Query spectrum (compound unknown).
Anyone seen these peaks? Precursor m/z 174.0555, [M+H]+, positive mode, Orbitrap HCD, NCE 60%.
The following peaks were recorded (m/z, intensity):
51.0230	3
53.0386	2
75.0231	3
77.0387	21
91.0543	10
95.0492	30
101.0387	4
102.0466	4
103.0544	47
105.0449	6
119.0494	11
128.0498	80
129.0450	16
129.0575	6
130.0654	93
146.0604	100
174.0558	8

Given [M+H]+, one obtains M = 174.0555 - 1.0073 = 173.0482 Da.
3 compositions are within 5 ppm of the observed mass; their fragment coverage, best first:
C10H7NO2 +3.1 ppm, 95%
C7H8FNO3 -3.5 ppm, 15%
C5H10F3NS -2.2 ppm, 0%
Unlike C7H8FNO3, C10H7NO2 can explain m/z 129.0575, namely as C9H7N+.
Note: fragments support C10H7NO2 best. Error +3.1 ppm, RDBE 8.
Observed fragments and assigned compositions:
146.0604 C9H8NO+, loss of carbon monoxide (CO)
130.0654 C9H8N+, loss of carbon dioxide (CO2)
129.0575 C9H7N+, loss of CHO2
128.0498 C9H6N+, loss of formic acid (or H2O + CO) (CH2O2)
77.0387 C6H5+, loss of C4H3NO2; phenyl
What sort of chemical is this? Quinolines and derivatives
Source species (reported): Portulaca oleracea
Taken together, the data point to Quinoline-3-carboxylic acid (C10H7NO2; O=C(O)c1cnc2ccccc2c1).
